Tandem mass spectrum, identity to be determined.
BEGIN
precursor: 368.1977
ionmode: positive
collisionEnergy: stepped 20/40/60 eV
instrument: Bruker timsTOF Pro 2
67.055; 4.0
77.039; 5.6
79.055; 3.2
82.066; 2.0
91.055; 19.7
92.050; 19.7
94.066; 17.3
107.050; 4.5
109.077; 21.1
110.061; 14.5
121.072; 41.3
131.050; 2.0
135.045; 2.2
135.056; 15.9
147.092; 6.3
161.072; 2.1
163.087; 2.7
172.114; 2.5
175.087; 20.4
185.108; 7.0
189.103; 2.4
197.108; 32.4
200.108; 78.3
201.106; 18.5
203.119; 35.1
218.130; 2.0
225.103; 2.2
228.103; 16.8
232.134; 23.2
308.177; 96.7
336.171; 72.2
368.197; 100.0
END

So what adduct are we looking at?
[M+H]+
Fragment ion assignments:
336.171 C20H22N3O2+; 308.177 C19H22N3O+; 232.134 C14H18NO2+; 203.119 C12H15N2O+; 200.108 C13H14NO+; 197.108 C13H13N2+; 175.087 C10H11N2O+; 109.077 C6H9N2+
Ion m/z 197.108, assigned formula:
C13H13N2+
Chemical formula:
C21H25N3O3
Proposed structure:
COC(C(=O)N1CCCC(C(=O)Nc2cccc(C)n2)C1)c1ccccc1
